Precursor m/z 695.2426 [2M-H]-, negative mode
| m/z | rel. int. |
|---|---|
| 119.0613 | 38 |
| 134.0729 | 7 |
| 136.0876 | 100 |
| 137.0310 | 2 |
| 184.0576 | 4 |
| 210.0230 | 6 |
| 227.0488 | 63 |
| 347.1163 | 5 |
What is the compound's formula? C16H20N4O3S. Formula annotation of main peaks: 210.0230 C9H8NO3S-; 136.0876 C7H10N3-; 134.0729 C7H8N3-; 119.0613 C7H7N2-. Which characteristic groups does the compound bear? sulfone, urea, benzene ring, pyrazole. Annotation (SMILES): CS(=O)(=O)c1ccc(CNC(=O)NC2CCCc3cn[nH]c32)cc1. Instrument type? Bruker timsTOF Pro 2. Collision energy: 60 eV. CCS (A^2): 242.8.
